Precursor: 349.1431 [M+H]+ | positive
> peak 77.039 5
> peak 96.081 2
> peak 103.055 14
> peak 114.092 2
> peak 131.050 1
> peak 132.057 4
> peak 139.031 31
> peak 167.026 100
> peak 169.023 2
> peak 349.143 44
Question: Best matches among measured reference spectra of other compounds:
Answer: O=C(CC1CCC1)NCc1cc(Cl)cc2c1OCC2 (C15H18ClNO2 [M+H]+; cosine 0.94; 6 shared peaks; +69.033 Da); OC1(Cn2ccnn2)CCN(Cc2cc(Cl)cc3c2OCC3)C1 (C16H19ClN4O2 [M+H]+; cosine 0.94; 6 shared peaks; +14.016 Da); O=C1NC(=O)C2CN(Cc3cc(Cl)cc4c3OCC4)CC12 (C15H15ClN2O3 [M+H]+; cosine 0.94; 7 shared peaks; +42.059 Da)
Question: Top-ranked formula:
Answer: C17H21ClN4O2
Question: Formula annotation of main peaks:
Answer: 167.026 C9H8ClO+; 139.031 C8H8Cl+; 103.055 C8H7+; 77.039 C6H5+
Question: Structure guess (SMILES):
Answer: c1cn(CC2(O)CCCN(Cc3cc(Cl)cc4c3OCC4)C2)nn1
Question: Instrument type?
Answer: Bruker timsTOF Pro 2
Question: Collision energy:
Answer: 20/40/60 eV combined
Question: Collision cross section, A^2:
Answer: 174.0
